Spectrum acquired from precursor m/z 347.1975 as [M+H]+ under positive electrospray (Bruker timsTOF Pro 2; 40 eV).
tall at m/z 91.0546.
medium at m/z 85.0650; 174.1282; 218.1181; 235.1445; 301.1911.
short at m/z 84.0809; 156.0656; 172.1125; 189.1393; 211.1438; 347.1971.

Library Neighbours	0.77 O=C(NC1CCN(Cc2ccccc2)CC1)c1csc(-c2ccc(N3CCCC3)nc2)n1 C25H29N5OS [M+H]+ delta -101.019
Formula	C19H26N2O4
Precursor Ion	C19H27N2O4+
Fragments	218.1181 C13H16NO2+, 174.1282 C12H16N+, 91.0546 C7H7+
Diagnostic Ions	91.0546 = benzyl/tropylium; 84.0809 = tetrahydropyridinium (piperidine type)
Smiles	O=C(NC1(C(=O)O)CCCN(Cc2ccccc2)C1)C1CCCCO1
